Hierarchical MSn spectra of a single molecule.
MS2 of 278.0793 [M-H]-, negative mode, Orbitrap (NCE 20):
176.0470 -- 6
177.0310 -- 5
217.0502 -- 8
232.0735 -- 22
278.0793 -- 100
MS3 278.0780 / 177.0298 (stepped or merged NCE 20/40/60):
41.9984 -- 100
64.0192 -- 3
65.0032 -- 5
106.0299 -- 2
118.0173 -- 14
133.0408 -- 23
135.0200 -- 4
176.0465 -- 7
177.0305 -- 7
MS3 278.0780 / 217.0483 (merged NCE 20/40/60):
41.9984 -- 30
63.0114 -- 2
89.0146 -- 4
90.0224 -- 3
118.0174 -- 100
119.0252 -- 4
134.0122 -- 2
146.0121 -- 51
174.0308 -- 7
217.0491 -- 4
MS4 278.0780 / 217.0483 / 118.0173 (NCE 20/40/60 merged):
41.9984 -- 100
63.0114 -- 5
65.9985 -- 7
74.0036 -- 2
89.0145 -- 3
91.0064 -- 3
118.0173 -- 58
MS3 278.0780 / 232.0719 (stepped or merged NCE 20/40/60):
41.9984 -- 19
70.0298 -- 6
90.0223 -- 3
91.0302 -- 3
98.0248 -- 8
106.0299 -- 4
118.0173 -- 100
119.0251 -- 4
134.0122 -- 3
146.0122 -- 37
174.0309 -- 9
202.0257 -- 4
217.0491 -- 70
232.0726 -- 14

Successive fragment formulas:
C12H12N3O5-, minus C2H5O2 gives C10H7N3O3-, minus C4H5NO2 gives C6H2N2O-
C12H12N3O5-, minus CH2O2 gives C11H10N3O3-
Q: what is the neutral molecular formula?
C12H13N3O5
Output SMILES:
Cc1noc2ncc(C(=O)NCC(C)(O)C(=O)O)cc12
